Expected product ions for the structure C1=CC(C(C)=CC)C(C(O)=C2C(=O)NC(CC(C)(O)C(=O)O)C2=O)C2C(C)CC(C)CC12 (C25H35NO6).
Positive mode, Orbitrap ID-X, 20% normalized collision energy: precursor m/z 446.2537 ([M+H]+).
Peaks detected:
95.0856 : 5
119.0857 : 8
198.0764 : 12
201.1643 : 5
202.0713 : 20
203.1797 : 50
219.2112 : 9
227.1797 : 12
228.0503 : 5
228.0871 : 6
242.1028 : 6
244.0817 : 17
346.1642 : 8
350.1597 : 10
358.1648 : 18
376.1754 : 8
382.2386 : 5
428.2431 : 100
446.2535 : 43
